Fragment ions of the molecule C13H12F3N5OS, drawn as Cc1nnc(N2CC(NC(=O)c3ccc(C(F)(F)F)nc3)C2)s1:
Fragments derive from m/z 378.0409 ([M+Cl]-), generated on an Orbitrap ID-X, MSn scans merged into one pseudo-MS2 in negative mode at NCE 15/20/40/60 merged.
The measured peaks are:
57.9755 6
114.0132 6 C3H4N3S-
146.0222 69 C6H3F3N-
167.0395 5 C6H7N4S-
190.0120 3
195.0344 10 C7H7N4OS-
215.0436 30 C9H6F3N2O-
342.0639 100 C13H11F3N5OS-
